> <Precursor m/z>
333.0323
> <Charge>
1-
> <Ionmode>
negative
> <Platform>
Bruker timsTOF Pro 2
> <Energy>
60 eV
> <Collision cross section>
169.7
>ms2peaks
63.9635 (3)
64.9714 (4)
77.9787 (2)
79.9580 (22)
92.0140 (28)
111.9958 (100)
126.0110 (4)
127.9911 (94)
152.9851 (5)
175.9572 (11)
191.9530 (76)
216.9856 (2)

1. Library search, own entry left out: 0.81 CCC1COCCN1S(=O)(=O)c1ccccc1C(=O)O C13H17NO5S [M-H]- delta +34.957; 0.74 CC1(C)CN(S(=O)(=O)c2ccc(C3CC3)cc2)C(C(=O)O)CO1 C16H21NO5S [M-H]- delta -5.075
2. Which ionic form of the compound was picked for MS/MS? [M-H]-
3. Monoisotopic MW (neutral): 334.0390
4. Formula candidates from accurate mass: C12H15ClN2O5S (+1.7 ppm), C16H9F3N2OS (+2.4 ppm), C7H16Cl2N6O3S (+4.2 ppm), C7H8F5N6O2P (+8.8 ppm); 113 CHNOPSFCl formulas within 10 ppm
5. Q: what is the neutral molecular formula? C12H15ClN2O5S
6. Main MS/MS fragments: 175.9572 C5H3ClNO2S-; 111.9958 C5H3ClN-; 79.9580 O3S-; 64.9714 HO2S-
7. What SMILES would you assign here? CC1(C)CN(S(=O)(=O)c2cncc(Cl)c2)C(C(=O)O)CO1
8. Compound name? 4-[(5-chloropyridin-3-yl)sulfonyl]-6,6-dimethylmorpholine-3-carboxylic acid
